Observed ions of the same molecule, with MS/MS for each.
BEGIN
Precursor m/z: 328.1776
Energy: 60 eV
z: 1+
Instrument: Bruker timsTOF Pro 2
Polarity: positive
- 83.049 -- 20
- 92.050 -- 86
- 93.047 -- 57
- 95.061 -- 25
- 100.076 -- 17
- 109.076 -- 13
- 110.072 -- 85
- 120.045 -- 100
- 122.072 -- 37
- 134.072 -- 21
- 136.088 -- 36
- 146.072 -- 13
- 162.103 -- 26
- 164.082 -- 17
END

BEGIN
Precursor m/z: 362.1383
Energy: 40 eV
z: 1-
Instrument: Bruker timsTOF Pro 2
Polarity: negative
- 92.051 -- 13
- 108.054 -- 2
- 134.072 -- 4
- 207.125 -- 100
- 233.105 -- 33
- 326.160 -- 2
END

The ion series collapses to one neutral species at 327.1703 from 328.1776 as [M+H]+; 327.1689 from 362.1383 as [M+Cl]-.
- Elemental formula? C17H21N5O2
- Formula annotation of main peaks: from the [M+H]+ precursor, 136.088 C7H10N3+; 122.072 C6H8N3+; 120.045 C7H6NO+; 110.072 C5H8N3+; 92.050 C6H6N+
- Give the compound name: N-[(3S,4S)-3-[(2-methylpyrimidin-4-yl)amino]oxan-4-yl]-2-(pyridin-3-yl)acetamide
- Structure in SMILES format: Cc1nccc(NC2COCCC2NC(=O)Cc2cccnc2)n1
